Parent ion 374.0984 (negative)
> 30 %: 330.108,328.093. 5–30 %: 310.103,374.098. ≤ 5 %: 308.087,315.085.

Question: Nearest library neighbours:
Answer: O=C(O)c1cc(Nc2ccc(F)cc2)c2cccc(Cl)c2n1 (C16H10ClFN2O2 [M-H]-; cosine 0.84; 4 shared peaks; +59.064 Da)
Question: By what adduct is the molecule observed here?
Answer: [M-H]-
Question: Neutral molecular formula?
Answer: C23H15F2NO2
Question: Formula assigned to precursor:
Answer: C23H14F2NO2-
Question: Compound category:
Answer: Phenylquinolines
Question: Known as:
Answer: Brequinar
Question: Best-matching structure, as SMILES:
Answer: Cc1c(-c2ccc(-c3ccccc3F)cc2)nc2ccc(F)cc2c1C(=O)O
Question: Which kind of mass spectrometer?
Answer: Orbitrap ID-X, MSn scans merged into one pseudo-MS2
Question: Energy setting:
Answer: merged NCE 15/20/40/60
